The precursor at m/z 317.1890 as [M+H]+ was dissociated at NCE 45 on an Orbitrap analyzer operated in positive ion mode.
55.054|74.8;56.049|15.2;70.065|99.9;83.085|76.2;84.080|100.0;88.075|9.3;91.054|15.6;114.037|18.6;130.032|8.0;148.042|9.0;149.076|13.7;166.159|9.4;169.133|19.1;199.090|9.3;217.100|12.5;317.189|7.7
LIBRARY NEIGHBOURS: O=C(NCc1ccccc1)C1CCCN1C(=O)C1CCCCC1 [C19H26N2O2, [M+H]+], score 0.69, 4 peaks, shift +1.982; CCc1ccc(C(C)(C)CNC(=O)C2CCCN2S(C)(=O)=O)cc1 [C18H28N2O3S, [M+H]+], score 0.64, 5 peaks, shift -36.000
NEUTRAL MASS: 316.1821
CANDIDATE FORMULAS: C15H28N2O3S (-1.1 ppm), C16H21FN6 (+1.7 ppm), C12H26F2N2O5 (+2.4 ppm); 11 CHNOPSFCl formulas within 5 ppm
FORMULA: C15H28N2O3S
FRAGMENTS: 84.080 C5H10N+, 83.085 C6H11+, 70.065 C4H8N+
GROUPS: tertiary amine, sulfonamide, piperidine, morpholine
SMILES: O=S(=O)(C1CCCCC1)N1CCC(N2CCOCC2)CC1
